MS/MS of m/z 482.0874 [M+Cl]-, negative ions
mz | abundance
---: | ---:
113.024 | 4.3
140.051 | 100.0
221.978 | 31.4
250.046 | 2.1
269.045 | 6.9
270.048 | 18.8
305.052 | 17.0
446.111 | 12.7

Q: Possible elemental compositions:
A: C22H23ClFN3O2S (-0.8 ppm), C13H23ClFN5O9 (+2.6 ppm), C13H24Cl2FN7O5 (-4.5 ppm), C21H28Cl2FNO2S (-4.9 ppm); 134 CHNOPSFCl formulas within 5 ppm
Q: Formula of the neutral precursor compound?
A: C22H23ClFN3O2S
Q: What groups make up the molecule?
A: alcohol, urea, benzene ring, thiazole, aryl fluoride, aryl chloride
Q: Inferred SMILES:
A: CC(C)(C)c1nc(-c2cccc(Cl)c2)c(CNC(=O)Nc2ccc(CO)c(F)c2)s1
Q: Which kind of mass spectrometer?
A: Orbitrap ID-X
Q: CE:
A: 30% (normalized)
